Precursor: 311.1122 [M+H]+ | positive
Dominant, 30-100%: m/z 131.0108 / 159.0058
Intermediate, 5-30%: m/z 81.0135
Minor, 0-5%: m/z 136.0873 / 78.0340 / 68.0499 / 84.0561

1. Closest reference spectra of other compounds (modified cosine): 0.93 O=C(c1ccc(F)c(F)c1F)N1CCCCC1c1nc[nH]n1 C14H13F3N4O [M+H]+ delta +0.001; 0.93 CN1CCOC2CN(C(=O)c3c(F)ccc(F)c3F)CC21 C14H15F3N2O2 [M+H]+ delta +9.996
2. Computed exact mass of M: 310.1041
3. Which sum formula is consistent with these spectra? C14H13F3N4O
4. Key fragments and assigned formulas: 159.0058 C7H2F3O+, 136.0873 C7H10N3+, 131.0108 C6H2F3+
5. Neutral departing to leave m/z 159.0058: C7H12N4
6. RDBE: 9
7. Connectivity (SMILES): Cc1nnc(CNC(=O)c2cc(F)c(F)cc2F)n1C1CC1
8. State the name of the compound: N-[(4-cyclopropyl-5-methyl-4H-1,2,4-triazol-3-yl)methyl]-2,4,5-trifluorobenzamide
9. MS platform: Bruker timsTOF Pro 2
10. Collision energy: 60 eV
11. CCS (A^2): 167.4
